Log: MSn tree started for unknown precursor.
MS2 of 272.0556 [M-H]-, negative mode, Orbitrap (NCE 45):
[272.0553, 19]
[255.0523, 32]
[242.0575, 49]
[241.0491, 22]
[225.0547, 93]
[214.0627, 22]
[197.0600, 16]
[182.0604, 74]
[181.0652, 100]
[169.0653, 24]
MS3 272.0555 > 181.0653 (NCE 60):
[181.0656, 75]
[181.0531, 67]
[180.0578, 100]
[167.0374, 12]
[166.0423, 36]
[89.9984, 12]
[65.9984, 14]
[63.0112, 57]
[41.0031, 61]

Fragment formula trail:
C14H10NO5- -(CHNO4)-> C13H9O-
1. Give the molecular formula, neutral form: C14H11NO5
2. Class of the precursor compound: Benzophenones
3. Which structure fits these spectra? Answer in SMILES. Cc1ccc(C(=O)c2cc(O)c(O)c([N+](=O)[O-])c2)cc1
4. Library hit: Tolcapone
